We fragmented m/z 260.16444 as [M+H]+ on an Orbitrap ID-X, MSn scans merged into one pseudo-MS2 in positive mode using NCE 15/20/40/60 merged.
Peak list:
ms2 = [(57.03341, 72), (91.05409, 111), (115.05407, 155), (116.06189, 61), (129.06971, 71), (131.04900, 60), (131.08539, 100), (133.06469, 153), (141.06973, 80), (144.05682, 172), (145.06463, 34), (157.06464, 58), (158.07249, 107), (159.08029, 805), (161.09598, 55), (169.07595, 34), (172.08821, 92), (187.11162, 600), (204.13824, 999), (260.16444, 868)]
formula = C16H21NO2
smiles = CCC(=O)NCCC1CCc2ccc3c(c21)CCO3
name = Ramelteon
